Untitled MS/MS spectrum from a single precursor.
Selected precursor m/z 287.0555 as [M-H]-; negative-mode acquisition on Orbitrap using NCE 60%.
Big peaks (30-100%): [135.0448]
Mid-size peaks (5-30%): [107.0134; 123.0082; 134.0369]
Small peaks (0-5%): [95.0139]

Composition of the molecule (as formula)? C15H12O6
What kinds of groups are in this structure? ketone; phenol; benzene ring
Proper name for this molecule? Okanin
Predicted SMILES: O=C(C=Cc1ccc(O)c(O)c1)c1ccc(O)c(O)c1O
Reported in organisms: Cacia confusa, Acacia confusa, among others
